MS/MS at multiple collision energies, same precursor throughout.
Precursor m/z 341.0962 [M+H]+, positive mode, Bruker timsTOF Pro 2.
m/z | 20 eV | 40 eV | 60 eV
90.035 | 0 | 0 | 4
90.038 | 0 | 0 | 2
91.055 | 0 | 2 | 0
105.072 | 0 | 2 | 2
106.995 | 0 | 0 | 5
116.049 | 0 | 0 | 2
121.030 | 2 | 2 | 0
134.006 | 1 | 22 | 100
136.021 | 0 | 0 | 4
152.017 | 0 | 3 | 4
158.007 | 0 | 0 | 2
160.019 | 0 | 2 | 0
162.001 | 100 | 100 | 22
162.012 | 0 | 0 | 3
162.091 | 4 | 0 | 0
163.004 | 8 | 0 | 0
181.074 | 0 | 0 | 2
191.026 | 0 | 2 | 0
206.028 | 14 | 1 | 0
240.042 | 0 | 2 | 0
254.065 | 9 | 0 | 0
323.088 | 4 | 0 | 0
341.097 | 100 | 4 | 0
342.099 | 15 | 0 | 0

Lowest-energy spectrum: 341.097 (C18H17N2O3S+) on top. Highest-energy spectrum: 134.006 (C7H4NS+) on top.
fragments	206.028 C10H8NO2S+; 162.001 C8H4NOS+; 134.006 C7H4NS+
formula	C18H16N2O3S
smiles	O=C(c1ccc2ncsc2c1)N1CCOC(c2cccc(O)c2)C1
